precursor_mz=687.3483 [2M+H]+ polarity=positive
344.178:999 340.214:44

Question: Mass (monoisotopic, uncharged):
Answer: 343.1696
Question: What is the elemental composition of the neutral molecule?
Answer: C19H22FN3O2
Question: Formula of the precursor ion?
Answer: C38H45F2N6O4+
Question: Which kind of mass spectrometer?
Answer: Bruker timsTOF Pro 2
Question: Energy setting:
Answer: 20 eV
Question: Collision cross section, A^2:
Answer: 267.4
